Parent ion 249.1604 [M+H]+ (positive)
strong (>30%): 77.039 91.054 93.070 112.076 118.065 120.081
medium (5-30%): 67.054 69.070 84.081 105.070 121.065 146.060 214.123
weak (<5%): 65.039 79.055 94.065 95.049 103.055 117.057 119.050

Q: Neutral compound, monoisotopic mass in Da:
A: 248.1525
Q: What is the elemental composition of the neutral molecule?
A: C14H20N2O2
Q: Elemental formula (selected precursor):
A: C14H21N2O2+
Q: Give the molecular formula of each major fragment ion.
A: 120.081 C8H10N+; 118.065 C8H8N+; 93.070 C7H9+; 91.054 C7H7+; 77.039 C6H5+
Q: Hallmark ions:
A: 91.054 = benzyl/tropylium, 77.039 = phenyl
Q: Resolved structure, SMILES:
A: NC1CCC(C(=O)NCc2ccccc2CO)C1
Q: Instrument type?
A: Bruker timsTOF Pro 2
Q: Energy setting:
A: 40 eV
Q: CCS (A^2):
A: 161.0
